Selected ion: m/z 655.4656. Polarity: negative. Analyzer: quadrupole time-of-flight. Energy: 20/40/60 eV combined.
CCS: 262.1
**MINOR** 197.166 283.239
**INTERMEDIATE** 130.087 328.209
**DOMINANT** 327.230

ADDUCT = [2M-H]-
FORMULA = C17H32N2O4
PRECURSOR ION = C34H63N4O8-
FRAGMENTS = 327.230 C17H31N2O4-, 130.087 C6H12NO2-
SMILES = CC(C)CC(NC(=O)C(C(C)C)N1CC(C)OC(C)C1)C(=O)O
